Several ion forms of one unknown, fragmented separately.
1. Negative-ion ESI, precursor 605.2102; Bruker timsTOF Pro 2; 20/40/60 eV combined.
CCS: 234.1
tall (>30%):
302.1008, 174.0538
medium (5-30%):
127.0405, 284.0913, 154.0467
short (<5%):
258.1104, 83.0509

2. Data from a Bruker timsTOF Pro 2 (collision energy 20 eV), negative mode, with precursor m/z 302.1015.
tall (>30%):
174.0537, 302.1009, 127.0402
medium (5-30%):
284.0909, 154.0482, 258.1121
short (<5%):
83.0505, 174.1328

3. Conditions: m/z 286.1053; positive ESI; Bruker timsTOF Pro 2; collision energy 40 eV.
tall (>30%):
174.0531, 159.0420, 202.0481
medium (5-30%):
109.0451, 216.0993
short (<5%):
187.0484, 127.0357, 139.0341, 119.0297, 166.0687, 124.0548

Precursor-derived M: 303.1087 from 605.2102 as [2M-H]-; 303.1088 from 302.1015 as [M-H]-; 303.1086 from 286.1053 as [M+H-H2O]+.
1. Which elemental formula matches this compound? C14H16F3NO3
2. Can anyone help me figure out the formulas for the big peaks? from the [2M-H]- precursor, 302.1008 C14H15F3NO3-; 174.0538 C8H7F3N-; 154.0467 C8H6F2N-; 127.0405 C6H7O3-
3. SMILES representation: Cc1ccc(C(F)(F)F)cc1NC(=O)CC(C)(C)C(=O)O
